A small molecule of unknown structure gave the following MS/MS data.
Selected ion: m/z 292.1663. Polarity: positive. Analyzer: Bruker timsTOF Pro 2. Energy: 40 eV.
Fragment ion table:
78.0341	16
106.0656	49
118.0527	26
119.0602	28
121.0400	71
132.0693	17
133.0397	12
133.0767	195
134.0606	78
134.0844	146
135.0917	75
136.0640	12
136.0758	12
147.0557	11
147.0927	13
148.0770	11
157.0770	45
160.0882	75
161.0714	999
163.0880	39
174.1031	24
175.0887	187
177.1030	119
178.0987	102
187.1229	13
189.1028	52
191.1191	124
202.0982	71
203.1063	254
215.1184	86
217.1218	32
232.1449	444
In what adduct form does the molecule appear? [M+H]+
Neutral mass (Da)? 291.1583
What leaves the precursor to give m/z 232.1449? C2H4O2
Proposed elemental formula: C15H21N3O3
Structure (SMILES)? C(=O)(OC)C(C)(CC)NC(=O)c1ccc(NC2CC2)nc1
Name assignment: methyl 2-{[6-(cyclopropylamino)pyridin-3-yl]formamido}-2-methylbutanoate
